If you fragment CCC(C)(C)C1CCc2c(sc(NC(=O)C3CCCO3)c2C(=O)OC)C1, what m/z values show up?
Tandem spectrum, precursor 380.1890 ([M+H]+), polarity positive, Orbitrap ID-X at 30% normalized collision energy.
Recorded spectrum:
strong (>30%): 71.0490 [C4H7O+] 282.1520 [C15H24NO2S+] 348.1624 [C19H26NO3S+]
medium (5-30%): 250.1256 [C14H20NOS+] 278.1209 [C15H20NO2S+] 330.1519 [C19H24NO2S+] 380.1884 [C20H30NO4S+]
weak (<5%): 302.1577 [C18H24NOS+]
